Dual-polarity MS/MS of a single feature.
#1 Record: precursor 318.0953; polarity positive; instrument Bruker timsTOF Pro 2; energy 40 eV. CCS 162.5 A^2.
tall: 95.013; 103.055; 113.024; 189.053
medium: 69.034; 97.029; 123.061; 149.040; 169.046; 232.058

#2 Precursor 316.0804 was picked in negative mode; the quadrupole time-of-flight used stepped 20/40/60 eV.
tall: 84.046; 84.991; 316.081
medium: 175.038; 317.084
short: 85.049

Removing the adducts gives 317.0880 from 318.0953 as [M+H]+, 317.0877 from 316.0804 as [M-H]-.
FORMULA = C14H14F3NO4
FRAGMENTS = from the [M-H]- precursor, 175.038 C8H6F3O-, 84.991 CF3O-, 84.046 C4H6NO-
NAME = 1-({2-[2-(trifluoromethoxy)phenyl]ethyl}carbamoyl)cyclopropane-1-carboxylic acid
SMILES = O=C(O)C1(C(=O)NCCc2ccccc2OC(F)(F)F)CC1
